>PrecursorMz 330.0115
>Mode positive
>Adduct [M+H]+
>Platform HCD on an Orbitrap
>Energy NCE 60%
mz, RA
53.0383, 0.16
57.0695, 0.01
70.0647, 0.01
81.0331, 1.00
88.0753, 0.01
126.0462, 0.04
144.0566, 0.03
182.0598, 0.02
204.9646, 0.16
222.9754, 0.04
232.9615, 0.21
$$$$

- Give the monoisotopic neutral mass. 329.0051
- Determine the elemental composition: C16H12BrNO2
- Can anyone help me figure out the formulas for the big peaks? 204.9646 C10H6Br+, 81.0331 C5H5O+, 53.0383 C4H5+
- The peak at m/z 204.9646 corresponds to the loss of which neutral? C6H7NO2
- Structural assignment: O=C(NCc1ccco1)c1cccc2c(Br)cccc12
- Name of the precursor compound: 5-bromo-N-(2-furylmethyl)-1-naphthamide
